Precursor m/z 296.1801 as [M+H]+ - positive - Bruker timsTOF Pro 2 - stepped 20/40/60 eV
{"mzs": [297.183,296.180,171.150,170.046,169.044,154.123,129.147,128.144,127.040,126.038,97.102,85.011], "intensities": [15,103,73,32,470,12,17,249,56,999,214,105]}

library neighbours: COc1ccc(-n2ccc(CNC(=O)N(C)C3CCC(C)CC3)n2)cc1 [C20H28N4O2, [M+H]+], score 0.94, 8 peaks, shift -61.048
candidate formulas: C20H22FN (-2.7 ppm), C15H25N3OS (+3.4 ppm), C14H27ClFNO2 (+4.7 ppm); 16 CHNOPSFCl formulas within 10 ppm
formula: C15H25N3OS
smiles: CN(C(=O)NC(C)c1csc(C)n1)C1CCC(C)CC1
